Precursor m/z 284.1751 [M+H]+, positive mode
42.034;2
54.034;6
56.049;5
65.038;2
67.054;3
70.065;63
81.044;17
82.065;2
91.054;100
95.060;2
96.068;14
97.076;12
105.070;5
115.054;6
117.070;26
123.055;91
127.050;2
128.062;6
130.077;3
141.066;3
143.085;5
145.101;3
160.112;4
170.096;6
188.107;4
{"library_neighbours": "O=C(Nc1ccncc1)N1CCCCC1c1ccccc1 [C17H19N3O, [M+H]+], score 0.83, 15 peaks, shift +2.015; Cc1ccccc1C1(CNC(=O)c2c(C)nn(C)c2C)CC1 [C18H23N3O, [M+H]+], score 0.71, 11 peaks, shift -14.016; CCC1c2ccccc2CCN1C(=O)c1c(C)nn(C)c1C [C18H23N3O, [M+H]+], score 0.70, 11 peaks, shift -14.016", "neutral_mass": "283.1685", "formula": "C17H21N3O", "precursor_ion": "C17H22N3O+", "fragments": "123.055 C6H7N2O+, 117.070 C9H9+, 97.076 C5H9N2+, 96.068 C5H8N2+, 91.054 C7H7+, 81.044 C4H5N2+, 70.065 C4H8N+, 54.034 C3H4N+", "smiles": "Cc1cc(C(=O)N2CCCC2Cc2ccccc2)n(C)n1", "instrument": "Orbitrap ID-X", "collision_energy": "NCE 60%"}
